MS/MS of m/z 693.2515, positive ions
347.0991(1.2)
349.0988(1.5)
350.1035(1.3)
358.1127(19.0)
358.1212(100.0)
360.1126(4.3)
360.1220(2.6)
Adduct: [2M+Na]+
Formula: C16H21N3O3S
Rdbe: 8
Instrument: Bruker timsTOF Pro 2
Collision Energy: 40 eV
Ccs: 244.0
